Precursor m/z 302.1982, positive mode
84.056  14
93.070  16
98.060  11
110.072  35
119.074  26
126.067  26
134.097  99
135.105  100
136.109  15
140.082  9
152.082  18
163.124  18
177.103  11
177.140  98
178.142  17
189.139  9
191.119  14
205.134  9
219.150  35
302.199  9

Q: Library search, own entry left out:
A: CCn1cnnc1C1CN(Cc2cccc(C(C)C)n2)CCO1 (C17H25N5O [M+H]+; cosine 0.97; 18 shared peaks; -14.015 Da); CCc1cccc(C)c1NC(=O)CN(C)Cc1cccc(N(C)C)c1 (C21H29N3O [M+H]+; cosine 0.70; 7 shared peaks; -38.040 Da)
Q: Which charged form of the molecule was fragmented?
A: [M+H]+
Q: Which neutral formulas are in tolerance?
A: C8H25ClFN9 (+1.2 ppm), C16H23N5O (+2.2 ppm), C14H28N3O2P (-3.3 ppm), C10H25F2N5O3 (-5.4 ppm), C13H27N5OS (-9.0 ppm); 10 CHNOPSFCl formulas within 10 ppm
Q: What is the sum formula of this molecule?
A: C16H23N5O
Q: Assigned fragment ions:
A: 219.150 C13H19N2O+; 177.140 C11H17N2+; 135.105 C9H13N+; 134.097 C9H12N+; 110.072 C5H8N3+
Q: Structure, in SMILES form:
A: CC(C)c1cccc(CN2CCOC(c3nncn3C)C2)n1
Q: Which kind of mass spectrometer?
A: Bruker timsTOF Pro 2
Q: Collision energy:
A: 40 eV
Q: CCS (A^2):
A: 167.1
